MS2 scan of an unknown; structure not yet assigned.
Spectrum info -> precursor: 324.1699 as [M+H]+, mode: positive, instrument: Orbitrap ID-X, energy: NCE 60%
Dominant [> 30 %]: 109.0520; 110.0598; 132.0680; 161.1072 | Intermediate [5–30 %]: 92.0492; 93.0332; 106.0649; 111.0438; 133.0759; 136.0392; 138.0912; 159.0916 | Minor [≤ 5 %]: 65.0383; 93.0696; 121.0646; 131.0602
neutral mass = 323.1634
precursor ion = C19H22N3O2+
fragments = 161.1072 C10H13N2+; 110.0598 C6H8NO+; 109.0520 C6H7NO+
formula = C19H21N3O2
rdbe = 11
groups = urea; benzene ring; indole
smiles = CCOc1ccccc1NC(=O)Nc1cn(CC)c2ccccc12
